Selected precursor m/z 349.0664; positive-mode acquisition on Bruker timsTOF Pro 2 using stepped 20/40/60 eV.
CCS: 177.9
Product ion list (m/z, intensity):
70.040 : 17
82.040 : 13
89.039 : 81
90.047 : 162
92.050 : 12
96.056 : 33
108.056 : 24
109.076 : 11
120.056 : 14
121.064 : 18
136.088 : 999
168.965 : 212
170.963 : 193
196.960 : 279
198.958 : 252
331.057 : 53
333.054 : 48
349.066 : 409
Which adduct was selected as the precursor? [M+H]+
Neutral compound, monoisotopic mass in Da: 348.0586
Looking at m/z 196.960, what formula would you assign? C8H6BrO+
Identify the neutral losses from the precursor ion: H2O (water) to 331.057
Which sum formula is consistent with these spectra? C15H17BrN4O
What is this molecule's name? 3-bromo-N-[2-(4-cyclopropyl-4H-1,2,4-triazol-3-yl)ethyl]-4-methylbenzamide
Annotated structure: Cc1ccc(C(=O)NCCc2nncn2C2CC2)cc1Br
